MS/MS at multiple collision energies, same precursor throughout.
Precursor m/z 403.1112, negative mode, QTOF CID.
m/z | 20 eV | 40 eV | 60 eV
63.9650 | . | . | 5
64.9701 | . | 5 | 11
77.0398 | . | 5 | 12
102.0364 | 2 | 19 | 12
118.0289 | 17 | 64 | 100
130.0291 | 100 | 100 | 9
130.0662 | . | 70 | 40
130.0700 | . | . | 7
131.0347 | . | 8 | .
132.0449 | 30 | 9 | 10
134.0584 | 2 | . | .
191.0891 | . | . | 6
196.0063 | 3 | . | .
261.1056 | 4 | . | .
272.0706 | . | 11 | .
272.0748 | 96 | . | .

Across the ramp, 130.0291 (C8H4NO-) is the base peak at the low end and 118.0289 (C7H4NO-) at the high end.
ADDUCT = [M-H]-
FRAGMENTS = 272.0748 C15H14NO2S-; 132.0449 C8H6NO-; 130.0662 C9H8N-; 130.0291 C8H4NO-; 118.0289 C7H4NO-; 102.0364 C7H4N-; 77.0398 C6H5-; 64.9701 HO2S-
FORMULA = C23H20N2O3S
SMILES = O=S(=O)(Cc1noc2ccccc12)N1CCc2ccccc2C1c1ccccc1
